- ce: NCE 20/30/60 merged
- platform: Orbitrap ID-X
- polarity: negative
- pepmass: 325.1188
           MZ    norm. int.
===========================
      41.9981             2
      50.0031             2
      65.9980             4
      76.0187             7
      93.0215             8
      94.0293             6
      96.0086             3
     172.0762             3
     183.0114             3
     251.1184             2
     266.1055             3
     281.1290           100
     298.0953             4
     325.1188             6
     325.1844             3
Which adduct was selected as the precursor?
[M-H]-
Neutral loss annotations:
CO2 (carbon dioxide) to 281.1290
Formula:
C18H18N2O4
Structure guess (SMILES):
COc1cc(C(=O)O)nc(C(=O)NCC2(c3ccccc3)CC2)c1
